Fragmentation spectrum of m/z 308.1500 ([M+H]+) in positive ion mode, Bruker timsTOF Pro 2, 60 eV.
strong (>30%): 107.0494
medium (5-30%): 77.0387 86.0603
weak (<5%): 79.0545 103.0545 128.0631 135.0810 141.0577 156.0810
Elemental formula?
C16H21NO5
Which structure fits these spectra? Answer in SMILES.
c1cc(CCC(=O)N2CCOCC2C(=O)O)ccc1OCC
